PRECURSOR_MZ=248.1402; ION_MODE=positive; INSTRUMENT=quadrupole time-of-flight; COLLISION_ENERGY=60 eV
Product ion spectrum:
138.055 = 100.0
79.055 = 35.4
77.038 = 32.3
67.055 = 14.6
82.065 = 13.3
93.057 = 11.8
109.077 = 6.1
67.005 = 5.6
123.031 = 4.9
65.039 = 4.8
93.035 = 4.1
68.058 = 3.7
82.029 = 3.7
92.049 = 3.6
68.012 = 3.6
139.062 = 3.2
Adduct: [M+H]+
Formula: C13H17N3O2
Smiles: CC(C)c1cc(C(=O)N2CCC(C)(C#N)C2)no1
